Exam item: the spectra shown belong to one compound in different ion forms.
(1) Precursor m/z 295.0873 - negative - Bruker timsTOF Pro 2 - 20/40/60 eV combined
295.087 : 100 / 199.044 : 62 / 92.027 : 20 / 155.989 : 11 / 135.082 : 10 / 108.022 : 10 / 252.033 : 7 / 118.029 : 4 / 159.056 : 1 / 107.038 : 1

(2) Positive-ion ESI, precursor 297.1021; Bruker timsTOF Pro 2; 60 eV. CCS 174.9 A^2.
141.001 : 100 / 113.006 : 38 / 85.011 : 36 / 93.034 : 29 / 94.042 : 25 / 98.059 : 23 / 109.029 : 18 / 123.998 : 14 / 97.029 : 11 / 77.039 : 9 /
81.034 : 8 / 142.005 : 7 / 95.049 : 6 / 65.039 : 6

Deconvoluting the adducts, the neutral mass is 296.0946 from 295.0873 as [M-H]-; 296.0948 from 297.1021 as [M+H]+.
- From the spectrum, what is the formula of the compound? C12H16N4O3S
- Determine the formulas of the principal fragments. from the [M+H]+ precursor, 141.001 C6H5O2S+; 113.006 C5H5OS+; 93.034 C6H5O+; 77.039 C6H5+; 65.039 C5H5+
- Proposed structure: c1cc(S(=O)(=O)Nc2[nH]nnc2C)ccc1OC(C)C
